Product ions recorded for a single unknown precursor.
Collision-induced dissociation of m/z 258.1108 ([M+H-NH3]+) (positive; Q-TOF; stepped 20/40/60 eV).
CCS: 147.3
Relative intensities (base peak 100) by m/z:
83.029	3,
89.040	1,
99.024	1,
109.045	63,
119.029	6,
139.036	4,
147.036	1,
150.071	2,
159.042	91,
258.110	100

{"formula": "C13H17F3N2O", "groups": "amide; primary amine; benzene ring; trifluoromethyl", "smiles": "CN(Cc1ccccc1C(F)(F)F)C(=O)CCCN"}
